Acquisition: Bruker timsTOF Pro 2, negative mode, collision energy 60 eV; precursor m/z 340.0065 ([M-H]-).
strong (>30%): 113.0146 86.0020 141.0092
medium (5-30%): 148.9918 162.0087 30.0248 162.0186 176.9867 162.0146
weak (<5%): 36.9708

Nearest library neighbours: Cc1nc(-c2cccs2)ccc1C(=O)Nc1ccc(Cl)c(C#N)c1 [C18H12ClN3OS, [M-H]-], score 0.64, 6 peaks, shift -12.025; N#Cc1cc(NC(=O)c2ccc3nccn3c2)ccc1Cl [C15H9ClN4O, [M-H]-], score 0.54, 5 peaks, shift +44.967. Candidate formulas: C15H8ClN5OS (-0.1 ppm), C10H8ClF4N5S (+3.7 ppm), C16H9ClN3O2P (+4.9 ppm), C17H8FNO4S (-6.0 ppm); 110 CHNOPSFCl formulas within 10 ppm. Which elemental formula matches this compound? C15H8ClN5OS. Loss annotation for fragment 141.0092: C7H6ClN3S. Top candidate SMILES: N#Cc1ccc(NC(=O)c2cnc(-c3ncccn3)s2)cc1Cl. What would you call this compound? N-(3-chloro-4-cyanophenyl)-2-(pyrimidin-2-yl)-1,3-thiazole-5-carboxamide.
